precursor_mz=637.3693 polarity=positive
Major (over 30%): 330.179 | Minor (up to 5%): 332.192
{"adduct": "[2M+Na]+", "neutral_mass": "307.1896", "formula": "C16H25N3O3", "precursor_ion": "C32H50N6NaO6+", "rdbe": "6", "instrument": "Bruker timsTOF Pro 2", "collision_energy": "40 eV", "ccs": "242.9"}
